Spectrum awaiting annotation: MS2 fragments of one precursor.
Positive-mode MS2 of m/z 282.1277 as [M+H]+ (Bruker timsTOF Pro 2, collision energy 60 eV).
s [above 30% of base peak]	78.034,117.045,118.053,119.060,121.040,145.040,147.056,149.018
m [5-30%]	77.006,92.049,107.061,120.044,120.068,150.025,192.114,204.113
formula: C13H19N3O2S
smiles: CCCNC(=O)c1ccc(N2CCS(=O)CC2)nc1
name: 6-(1-oxo-1lambda4-thiomorpholin-4-yl)-N-propylpyridine-3-carboxamide
